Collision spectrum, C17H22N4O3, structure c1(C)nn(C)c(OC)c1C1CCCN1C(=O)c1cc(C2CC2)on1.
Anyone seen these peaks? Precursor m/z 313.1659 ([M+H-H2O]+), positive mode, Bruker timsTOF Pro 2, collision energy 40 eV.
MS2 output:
92.050 3 C6H6N+, 104.050 3 C7H6N+, 110.024 6 C5H4NO2+, 119.061 6 C7H7N2+, 131.061 100 C8H7N2+, 132.069 57 C8H8N2+, 145.077 49 C9H9N2+, 171.092 3, 172.100 9, 187.124 67
Collision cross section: 181.4
